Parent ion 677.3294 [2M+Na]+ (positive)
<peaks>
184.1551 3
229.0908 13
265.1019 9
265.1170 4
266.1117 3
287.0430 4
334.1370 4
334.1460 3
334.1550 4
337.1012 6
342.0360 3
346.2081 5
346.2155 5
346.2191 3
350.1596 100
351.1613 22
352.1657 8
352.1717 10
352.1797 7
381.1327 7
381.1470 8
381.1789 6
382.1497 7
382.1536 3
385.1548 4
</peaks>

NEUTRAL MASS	327.1695
FORMULA	C17H21N5O2
FRAGMENTS	350.1596 C17H21N5NaO2+
SMILES	c1c(C(=O)NC2(C(=O)NCC=C)CCCCC2)nc2ncccn12
INSTRUMENT	Bruker timsTOF Pro 2
COLLISION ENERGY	40 eV
CCS	258.1
